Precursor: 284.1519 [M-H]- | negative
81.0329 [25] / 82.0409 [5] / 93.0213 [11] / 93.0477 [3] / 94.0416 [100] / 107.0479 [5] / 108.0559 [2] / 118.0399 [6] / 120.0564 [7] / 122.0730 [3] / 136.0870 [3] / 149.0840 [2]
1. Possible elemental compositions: C15H19N5O (+0.8 ppm), C14H23NO5 (+5.4 ppm), C12H25F2NO2S (+6.2 ppm); 15 CHNOPSFCl formulas within 10 ppm
2. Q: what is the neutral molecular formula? C15H19N5O
3. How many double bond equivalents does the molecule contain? 9
4. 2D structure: NC(=O)c1cccc(CN2CCCCC2c2nc[nH]n2)c1
5. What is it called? 3-{[2-(1H-1,2,4-triazol-3-yl)piperidin-1-yl]methyl}benzamide
6. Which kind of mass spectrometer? Bruker timsTOF Pro 2
7. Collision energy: 60 eV
8. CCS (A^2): 165.1
